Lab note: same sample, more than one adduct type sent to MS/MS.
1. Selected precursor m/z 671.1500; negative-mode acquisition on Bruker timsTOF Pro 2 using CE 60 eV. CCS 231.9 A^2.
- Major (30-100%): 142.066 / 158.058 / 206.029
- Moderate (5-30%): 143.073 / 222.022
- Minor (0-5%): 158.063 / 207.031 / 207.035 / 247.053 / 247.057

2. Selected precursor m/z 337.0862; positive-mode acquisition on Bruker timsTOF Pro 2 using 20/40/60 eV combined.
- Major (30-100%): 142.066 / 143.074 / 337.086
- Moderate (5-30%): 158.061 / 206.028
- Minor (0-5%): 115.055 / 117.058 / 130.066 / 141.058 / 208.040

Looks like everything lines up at 336.0786 from 671.1500 as [2M-H]-, 336.0789 from 337.0862 as [M+H]+ neutral.
Empirical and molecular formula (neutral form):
C15H16N2O5S
Peak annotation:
from the [M+H]+ precursor, 206.028 C10H8NO2S+; 143.074 C10H9N+; 142.066 C10H8N+
2D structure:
Cc1ccc2ncccc2c1S(=O)(=O)N1CCOCC1C(=O)O
Structure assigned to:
4-[(6-methylquinolin-5-yl)sulfonyl]morpholine-3-carboxylic acid
